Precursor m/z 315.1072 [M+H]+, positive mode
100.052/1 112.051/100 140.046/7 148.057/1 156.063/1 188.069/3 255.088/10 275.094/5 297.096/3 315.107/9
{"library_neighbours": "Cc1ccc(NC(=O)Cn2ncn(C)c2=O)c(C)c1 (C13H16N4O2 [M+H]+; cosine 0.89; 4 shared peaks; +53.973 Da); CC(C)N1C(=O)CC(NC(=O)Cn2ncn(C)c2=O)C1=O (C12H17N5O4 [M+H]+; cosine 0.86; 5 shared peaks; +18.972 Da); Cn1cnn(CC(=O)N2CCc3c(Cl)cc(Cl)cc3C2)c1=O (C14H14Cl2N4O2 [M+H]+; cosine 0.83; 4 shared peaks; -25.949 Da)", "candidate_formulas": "C12H20F2O5S (-0.1 ppm), C13H13F3N4O2 (+2.7 ppm), C8H14ClF3N8 (+5.5 ppm); 52 CHNOPSFCl formulas within 10 ppm", "formula": "C13H13F3N4O2", "fragments": "255.088 C13H11N4O2+; 140.046 C5H6N3O2+; 112.051 C4H6N3O+", "smiles": "Cc1cccc(C(F)(F)F)c1NC(=O)Cn1ncn(C)c1=O", "instrument": "Bruker timsTOF Pro 2", "collision_energy": "20/40/60 eV combined", "ccs": "163.8"}
